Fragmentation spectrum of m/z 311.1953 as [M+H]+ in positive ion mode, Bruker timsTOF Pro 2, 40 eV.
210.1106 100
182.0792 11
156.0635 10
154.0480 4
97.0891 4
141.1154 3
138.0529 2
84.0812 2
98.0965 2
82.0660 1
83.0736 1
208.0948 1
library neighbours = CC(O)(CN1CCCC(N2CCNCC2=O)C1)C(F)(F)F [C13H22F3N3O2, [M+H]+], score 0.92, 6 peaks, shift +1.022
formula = C14H25F3N2O2
fragments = 210.1106 C9H15F3NO+; 182.0792 C7H11F3NO+; 156.0635 C5H9F3NO+
smiles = CC1COCCN1C1CCN(CC(C)(O)C(F)(F)F)CC1
